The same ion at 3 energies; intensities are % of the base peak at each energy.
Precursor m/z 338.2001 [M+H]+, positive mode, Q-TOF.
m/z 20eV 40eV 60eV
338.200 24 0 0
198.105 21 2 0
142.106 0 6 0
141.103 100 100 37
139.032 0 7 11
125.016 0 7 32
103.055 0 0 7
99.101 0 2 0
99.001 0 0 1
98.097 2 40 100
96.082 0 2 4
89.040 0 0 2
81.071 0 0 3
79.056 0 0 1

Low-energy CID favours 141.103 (C7H13N2O+), whereas high-energy CID favours 98.097 (C6H12N+).
Q: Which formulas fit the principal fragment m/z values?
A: 198.105 C11H17ClN+; 141.103 C7H13N2O+; 125.016 C7H6Cl+; 98.097 C6H12N+
Q: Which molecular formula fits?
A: C18H28ClN3O
Q: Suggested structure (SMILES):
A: N(CC1CCNCC1)C(=O)NCC(C)(C)Cc1cccc(Cl)c1
